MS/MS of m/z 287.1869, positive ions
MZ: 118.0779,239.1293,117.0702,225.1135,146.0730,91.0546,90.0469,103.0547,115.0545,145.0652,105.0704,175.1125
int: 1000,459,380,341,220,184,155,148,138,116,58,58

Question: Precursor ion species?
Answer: [M+H]+
Question: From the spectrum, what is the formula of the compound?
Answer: C16H22N4O
Question: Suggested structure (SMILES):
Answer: CCC(C)(C)c1ccc(C(=O)Nc2nc(C)n(C)n2)cc1
Question: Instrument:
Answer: Bruker timsTOF Pro 2
Question: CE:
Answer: 60 eV
Question: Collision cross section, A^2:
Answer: 179.3
